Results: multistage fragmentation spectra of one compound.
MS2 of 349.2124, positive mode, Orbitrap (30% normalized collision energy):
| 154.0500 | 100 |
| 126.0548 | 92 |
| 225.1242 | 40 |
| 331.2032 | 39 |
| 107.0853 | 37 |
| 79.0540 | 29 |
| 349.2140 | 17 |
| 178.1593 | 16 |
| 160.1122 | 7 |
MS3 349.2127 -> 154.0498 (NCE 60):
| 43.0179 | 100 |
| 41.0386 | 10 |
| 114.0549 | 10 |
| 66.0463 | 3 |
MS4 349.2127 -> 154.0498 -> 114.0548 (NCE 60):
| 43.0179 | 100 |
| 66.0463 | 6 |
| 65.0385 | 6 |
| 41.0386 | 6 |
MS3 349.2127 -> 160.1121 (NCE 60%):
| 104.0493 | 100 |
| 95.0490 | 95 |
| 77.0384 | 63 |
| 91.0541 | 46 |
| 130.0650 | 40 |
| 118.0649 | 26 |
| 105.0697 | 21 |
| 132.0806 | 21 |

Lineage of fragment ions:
C19H29N2O4+ -(C12H21NO)-> C7H8NO3+ -(C2O)-> C5H8NO2+
C19H29N2O4+ -(C8H15NO4)-> C11H14N+
Q: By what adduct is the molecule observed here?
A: [M+H]+
Q: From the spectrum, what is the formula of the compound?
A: C19H28N2O4
Q: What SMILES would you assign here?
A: C12CCC(C1)CC21CN(C(=O)COCc2cc(C)on2)CC(C)(C)O1
